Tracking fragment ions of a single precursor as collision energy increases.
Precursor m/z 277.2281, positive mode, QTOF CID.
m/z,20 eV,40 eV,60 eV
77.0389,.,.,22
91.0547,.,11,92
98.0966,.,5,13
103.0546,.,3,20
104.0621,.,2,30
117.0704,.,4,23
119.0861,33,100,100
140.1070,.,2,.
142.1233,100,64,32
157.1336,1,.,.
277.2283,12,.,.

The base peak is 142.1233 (C8H16NO+) when the collision energy is low and 119.0861 (C9H11+) when it is high.
What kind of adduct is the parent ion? [M+H]+. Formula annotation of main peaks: 142.1233 C8H16NO+, 119.0861 C9H11+, 117.0704 C9H9+, 104.0621 C8H8+, 103.0546 C8H7+, 98.0966 C6H12N+, 91.0547 C7H7+, 77.0389 C6H5+. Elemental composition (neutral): C17H28N2O. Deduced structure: Cc1cc(C)ccc1CNCC1CCN(CCO)CC1.
